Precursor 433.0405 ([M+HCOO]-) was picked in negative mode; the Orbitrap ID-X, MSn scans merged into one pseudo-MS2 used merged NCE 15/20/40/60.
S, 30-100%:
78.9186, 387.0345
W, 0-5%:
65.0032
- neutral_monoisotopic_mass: 388.0423
- Which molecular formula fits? C18H17BrN2O3
- For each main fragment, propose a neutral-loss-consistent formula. 387.0345 C18H16BrN2O3-; 78.9186 Br-; 65.0032 C4HO-
- Annotated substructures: amide, benzene ring, furan, aryl bromide
- Can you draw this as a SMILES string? O=C(Nc1ccc2c(c1)N(C(=O)C1CC1)CCC2)c1ccc(Br)o1
